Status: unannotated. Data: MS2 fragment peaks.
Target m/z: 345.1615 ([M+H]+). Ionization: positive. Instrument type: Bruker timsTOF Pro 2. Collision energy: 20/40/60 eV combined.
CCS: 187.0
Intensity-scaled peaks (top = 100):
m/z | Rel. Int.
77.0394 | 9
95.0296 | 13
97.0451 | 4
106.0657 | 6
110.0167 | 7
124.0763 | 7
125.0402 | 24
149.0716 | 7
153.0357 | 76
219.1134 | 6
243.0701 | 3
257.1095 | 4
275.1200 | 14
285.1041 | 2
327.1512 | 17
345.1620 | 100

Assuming [M+H]+, what neutral mass results? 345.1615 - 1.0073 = 344.1542 Da.
formula_candidates=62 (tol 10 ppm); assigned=C19H21FN2O3; error=+1.8 ppm; rdbe=10
Annotated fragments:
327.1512 C19H20FN2O2+, loss of water (H2O)
275.1200 C15H16FN2O2+, loss of C4H6O
153.0357 C8H6FO2+, loss of C11H16N2O
125.0402 C7H6FO+, loss of C12H16N2O2
110.0167 C6H3FO+, loss of C13H19N2O2
106.0657 C7H8N+, loss of C12H14FNO3
95.0296 C6H4F+, loss of C13H18N2O3
Pieces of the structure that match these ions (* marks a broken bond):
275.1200 *Nc1ccc(C)c(NC(=O)c2ccc(F)c(OC)c2)c1
153.0357 *C(=O)c1ccc(F)c(OC)c1
125.0402 *c1ccc(F)c(OC)c1
110.0167 *Oc1cc(*)ccc1F
Verdict: 4-fluoro-3-methoxy-N-[2-methyl-5-(2-methylpropanamido)phenyl]benzamide, formula C19H21FN2O3, SMILES COc1cc(C(=O)Nc2cc(NC(=O)C(C)C)ccc2C)ccc1F.
